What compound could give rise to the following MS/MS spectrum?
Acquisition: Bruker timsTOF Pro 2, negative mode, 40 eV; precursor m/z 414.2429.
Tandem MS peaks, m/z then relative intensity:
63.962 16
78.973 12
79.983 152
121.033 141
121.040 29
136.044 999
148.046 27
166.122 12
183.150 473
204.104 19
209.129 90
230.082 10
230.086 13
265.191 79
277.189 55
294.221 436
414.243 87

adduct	[M-H]-
formula	C20H37N3O4S
smiles	CCCCS(=O)(=O)N1CCC(C(=O)NC(C)(C)C(=O)NCC2CCCC2)CC1
